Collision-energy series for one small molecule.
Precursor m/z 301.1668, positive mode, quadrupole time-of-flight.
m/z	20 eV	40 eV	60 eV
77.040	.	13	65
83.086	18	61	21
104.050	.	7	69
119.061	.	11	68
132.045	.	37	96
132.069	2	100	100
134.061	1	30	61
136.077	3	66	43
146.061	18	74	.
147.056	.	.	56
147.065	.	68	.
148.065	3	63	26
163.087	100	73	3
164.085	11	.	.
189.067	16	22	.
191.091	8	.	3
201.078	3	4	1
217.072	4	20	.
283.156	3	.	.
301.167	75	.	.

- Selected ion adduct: [M+H]+
- What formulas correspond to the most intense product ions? 217.072 C10H9N4O2+; 83.086 C6H11+; 77.040 C6H5+
- Chemical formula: C16H20N4O2
- Assigned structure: C=C(C)CC(C)C(=O)Nc1cn(-c2cccc(OC)c2)nn1
- Which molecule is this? N-[1-(3-methoxyphenyl)-1H-1,2,3-triazol-4-yl]-2,4-dimethylpent-4-enamide
